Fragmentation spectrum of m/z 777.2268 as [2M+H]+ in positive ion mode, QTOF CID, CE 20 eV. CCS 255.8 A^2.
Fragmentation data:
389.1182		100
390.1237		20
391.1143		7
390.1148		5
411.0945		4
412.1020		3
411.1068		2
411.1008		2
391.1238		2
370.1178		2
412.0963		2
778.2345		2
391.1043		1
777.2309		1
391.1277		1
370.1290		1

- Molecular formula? C19H20N2O5S
- Sum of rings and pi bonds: 11
